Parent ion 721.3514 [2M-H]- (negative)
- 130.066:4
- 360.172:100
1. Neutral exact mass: 361.1790
2. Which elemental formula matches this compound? C22H23N3O2
3. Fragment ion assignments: 360.172 C22H22N3O2-, 130.066 C9H8N-
4. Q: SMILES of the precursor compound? Cc1ccc2[nH]c(C(=O)NC(C)c3cccc(N4CCCC4=O)c3)cc2c1
5. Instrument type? Bruker timsTOF Pro 2
6. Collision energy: stepped 20/40/60 eV
7. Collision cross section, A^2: 260.0
